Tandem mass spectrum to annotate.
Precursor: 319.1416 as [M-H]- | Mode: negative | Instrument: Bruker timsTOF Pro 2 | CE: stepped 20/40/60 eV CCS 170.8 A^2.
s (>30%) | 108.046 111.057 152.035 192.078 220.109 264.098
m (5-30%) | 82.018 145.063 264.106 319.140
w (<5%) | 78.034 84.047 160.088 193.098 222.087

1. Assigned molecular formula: C15H20N4O4
2. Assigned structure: CCc1nocc1C(=O)NC1COCC1Oc1cnn(CC)c1
